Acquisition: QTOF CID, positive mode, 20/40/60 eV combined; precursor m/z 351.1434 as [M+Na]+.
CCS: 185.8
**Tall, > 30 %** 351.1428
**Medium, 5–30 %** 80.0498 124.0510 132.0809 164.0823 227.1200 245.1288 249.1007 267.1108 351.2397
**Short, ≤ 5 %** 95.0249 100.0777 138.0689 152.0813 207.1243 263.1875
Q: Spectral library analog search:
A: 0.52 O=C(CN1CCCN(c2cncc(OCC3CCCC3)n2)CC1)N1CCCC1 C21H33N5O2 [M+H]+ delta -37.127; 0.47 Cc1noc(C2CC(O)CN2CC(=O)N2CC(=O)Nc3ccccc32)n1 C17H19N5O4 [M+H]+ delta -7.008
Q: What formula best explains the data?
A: C17H20N4O3
Q: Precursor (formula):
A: C17H20N4NaO3+
Q: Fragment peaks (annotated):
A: 267.1108 C14H16N2NaO2+, 245.1288 C14H17N2O2+, 164.0823 C8H10N3O+, 132.0809 C9H10N+, 80.0498 C5H6N+
Q: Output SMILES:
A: c1(C2CC(O)CN2CC(=O)N2CCc3ccccc32)nc(C)no1
